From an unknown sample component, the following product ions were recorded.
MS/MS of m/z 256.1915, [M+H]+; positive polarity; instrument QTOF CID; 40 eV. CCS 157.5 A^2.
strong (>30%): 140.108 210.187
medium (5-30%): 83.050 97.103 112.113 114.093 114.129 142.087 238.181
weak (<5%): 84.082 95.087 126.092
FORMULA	C14H25NO3
SMILES	CC1CCC(C)N(C(=O)CC(C)(C)CC(=O)O)C1
